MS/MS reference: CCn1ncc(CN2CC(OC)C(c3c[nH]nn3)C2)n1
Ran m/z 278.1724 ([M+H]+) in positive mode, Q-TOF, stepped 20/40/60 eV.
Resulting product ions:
80.0505 | 6; 82.0414 | 19; 108.0691 | 13; 110.0722 | 64; 112.0765 | 5; 167.0932 | 4; 218.1411 | 3; 246.1468 | 7; 278.1730 | 100
Ion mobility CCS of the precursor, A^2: 165.3
